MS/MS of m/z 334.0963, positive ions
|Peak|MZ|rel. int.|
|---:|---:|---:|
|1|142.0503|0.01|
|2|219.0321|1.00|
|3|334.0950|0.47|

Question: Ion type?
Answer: [M+H]+
Question: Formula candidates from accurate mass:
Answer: C11H19ClF3N3OS (+0.2 ppm), C12H17F2N5S2 (-1.0 ppm), C12H9F2N9O (-2.4 ppm), C16H16ClN3O3 (+3.0 ppm), C11H16ClF4N3O2 (+6.9 ppm); 76 CHNOPSFCl formulas within 10 ppm
Question: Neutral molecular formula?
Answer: C16H16ClN3O3
Question: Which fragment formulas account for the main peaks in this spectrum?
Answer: 219.0321 C11H8ClN2O+
Question: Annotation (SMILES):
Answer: Cc1nn(-c2ccc(Cl)cc2)cc1C(=O)N1CCC(C(=O)O)C1
Question: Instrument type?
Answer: Bruker timsTOF Pro 2
Question: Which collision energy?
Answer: 20 eV
Question: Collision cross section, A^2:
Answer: 256.0
